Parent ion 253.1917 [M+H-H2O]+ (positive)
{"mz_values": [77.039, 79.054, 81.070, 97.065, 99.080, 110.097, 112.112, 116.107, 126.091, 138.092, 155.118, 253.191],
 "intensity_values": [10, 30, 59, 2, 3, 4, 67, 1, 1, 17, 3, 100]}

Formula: C14H26N2O3
Rdbe: 3
Groups: alcohol; urea
Smiles: CN(CC1(O)CCCC1)C(=O)NC1CCCOCC1
Instrument: Bruker timsTOF Pro 2
Collision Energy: 20/40/60 eV combined
Ccs: 159.8
